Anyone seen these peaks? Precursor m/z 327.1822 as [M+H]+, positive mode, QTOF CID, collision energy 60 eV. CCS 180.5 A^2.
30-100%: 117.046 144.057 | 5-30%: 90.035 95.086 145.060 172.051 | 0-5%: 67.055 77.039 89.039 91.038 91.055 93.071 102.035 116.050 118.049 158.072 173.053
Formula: C18H22N4O2
Groups: amide, benzene ring, morpholine
Smiles: O=C(c1cccc(-c2ncn[nH]2)c1)N1CCOC2(CCCCC2)C1
